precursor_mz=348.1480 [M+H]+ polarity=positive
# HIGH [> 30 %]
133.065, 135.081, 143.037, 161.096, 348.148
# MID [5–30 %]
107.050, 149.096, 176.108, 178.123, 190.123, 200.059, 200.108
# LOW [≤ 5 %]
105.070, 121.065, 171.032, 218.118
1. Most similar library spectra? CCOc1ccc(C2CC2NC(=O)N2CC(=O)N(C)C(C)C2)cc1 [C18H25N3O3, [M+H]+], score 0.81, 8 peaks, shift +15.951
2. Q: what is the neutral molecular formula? C18H22ClN3O2
3. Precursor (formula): C18H23ClN3O2+
4. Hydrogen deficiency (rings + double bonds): 9
5. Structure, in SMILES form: CCOc1ccc(C2CC2NC(=O)Cn2nc(C)c(Cl)c2C)cc1
6. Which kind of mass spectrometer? Bruker timsTOF Pro 2
7. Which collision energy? 20 eV
8. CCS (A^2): 187.2
